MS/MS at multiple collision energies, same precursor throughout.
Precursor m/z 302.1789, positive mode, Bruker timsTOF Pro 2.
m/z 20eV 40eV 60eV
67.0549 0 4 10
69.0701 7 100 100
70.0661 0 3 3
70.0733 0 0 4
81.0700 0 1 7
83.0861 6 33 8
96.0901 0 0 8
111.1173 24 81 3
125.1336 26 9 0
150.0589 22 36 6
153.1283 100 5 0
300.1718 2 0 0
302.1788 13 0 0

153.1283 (C10H17O+) is most intense at low collision energy but is overtaken by 69.0701 (C5H9+) at high collision energy.
How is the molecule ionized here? [M+H]+
Which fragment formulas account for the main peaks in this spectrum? 153.1283 C10H17O+, 150.0589 C5H12NO2S+, 125.1336 C9H17+, 111.1173 C8H15+, 83.0861 C6H11+, 69.0701 C5H9+
Which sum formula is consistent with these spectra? C15H27NO3S
Predicted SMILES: C1CCC(C)(C)C(CC(=O)N2CCS(=O)(=O)C(C)C2)C1
